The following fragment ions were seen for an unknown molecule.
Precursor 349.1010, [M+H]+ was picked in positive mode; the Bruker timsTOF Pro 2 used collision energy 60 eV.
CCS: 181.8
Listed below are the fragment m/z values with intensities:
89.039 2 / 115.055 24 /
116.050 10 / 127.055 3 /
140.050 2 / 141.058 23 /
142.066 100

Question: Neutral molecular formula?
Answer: C20H16N2O2S
Question: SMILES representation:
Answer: c12ncccc1cccc2CNS(=O)(=O)c1ccc2ccccc2c1
